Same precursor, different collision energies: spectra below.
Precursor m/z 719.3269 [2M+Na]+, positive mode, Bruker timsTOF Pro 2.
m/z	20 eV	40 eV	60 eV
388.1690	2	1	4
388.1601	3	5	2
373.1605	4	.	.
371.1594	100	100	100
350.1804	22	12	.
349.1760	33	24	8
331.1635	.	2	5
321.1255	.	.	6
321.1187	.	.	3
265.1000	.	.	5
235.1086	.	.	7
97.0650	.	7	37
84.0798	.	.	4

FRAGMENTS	97.0650 C6H9O+
FORMULA	C18H24N2O5
SMILES	COC(=O)c1ccc(C(=O)N2CC(C)(C)OC3(CCCOC3)C2)nc1
